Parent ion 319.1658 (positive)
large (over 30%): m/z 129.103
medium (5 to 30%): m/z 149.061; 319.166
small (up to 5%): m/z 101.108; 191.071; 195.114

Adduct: [M+H]+. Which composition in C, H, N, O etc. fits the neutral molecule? C17H22N2O4. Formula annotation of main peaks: 149.061 C9H9O2+, 129.103 C6H13N2O+. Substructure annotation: amide; lactam; methoxy; benzene ring. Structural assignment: COc1ccc2c(c1)OCC2CC(=O)N(C)C1CCN(C)C1=O. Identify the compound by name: 2-(6-methoxy-2,3-dihydro-1-benzofuran-3-yl)-N-methyl-N-(1-methyl-2-oxopyrrolidin-3-yl)acetamide. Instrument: Bruker timsTOF Pro 2. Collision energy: 20 eV. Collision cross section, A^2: 168.3.
